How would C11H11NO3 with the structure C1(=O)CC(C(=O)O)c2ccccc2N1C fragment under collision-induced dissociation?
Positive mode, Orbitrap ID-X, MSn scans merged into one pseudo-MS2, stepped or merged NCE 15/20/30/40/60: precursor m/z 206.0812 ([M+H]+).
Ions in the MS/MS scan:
[
89.0385: 15 "C7H5+"
90.0463: 11 "C7H6+"
91.0541: 21 "C7H7+"
95.0490: 5
115.0541: 8 "C9H7+"
117.0572: 41 "C8H7N+"
118.0650: 4 "C8H8N+"
130.0650: 6 "C9H8N+"
132.0807: 35 "C9H10N+"
145.0521: 8 "C9H7NO+"
160.0756: 100 "C10H10NO+"
206.0811: 27 "C11H12NO3+"
]
